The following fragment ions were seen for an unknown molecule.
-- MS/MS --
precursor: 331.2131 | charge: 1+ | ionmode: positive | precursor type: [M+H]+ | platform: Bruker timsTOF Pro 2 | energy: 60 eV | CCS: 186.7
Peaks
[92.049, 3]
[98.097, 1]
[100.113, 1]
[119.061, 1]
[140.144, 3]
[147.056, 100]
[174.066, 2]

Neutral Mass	330.2056
Precursor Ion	C18H27N4O2+
Fragments	147.056 C8H7N2O+
Formula	C18H26N4O2
Rdbe	8
Smiles	CC1CCN(CC(C)NC(=O)Cc2ccc3[nH]c(=O)[nH]c3c2)CC1
